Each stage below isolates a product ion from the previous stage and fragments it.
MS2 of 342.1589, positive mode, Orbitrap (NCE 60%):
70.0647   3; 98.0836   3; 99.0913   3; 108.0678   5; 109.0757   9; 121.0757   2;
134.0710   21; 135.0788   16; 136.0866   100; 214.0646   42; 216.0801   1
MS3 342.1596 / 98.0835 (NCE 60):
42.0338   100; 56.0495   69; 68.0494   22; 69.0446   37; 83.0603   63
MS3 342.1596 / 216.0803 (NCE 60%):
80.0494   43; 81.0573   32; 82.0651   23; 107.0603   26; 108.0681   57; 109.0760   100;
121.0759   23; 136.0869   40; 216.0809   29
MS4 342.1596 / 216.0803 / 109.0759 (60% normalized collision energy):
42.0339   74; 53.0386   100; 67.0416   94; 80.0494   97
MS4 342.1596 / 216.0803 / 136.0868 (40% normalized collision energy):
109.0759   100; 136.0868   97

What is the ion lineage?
C14H24N5O3S+, minus C9H14N3O3S gives C5H10N2+
C14H24N5O3S+, minus C6H10N2O gives C8H14N3O2S+, minus C2H5NO2S gives C6H9N2+
C14H24N5O3S+, minus C6H10N2O gives C8H14N3O2S+, minus CH4O2S gives C7H10N3+
Adduct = [M+H]+
Formula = C14H23N5O3S
Smiles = CN1CCN(C(=O)C2c3cnn(C)c3CCN2S(C)(=O)=O)CC1
